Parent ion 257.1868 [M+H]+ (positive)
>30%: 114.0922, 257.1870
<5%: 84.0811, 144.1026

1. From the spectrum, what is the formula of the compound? C13H24N2O3
2. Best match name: 4-ethyl-N-{[1-(2-hydroxyethyl)cyclopropyl]methyl}morpholine-3-carboxamide
3. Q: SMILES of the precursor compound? CCN1CCOCC1C(=O)NCC1(CCO)CC1
4. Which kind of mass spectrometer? Bruker timsTOF Pro 2
5. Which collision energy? 20 eV
